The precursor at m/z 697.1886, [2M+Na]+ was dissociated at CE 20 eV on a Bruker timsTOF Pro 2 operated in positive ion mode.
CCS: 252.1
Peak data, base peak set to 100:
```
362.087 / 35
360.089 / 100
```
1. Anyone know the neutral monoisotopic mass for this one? 337.0993
2. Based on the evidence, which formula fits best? C16H17ClFN3O2
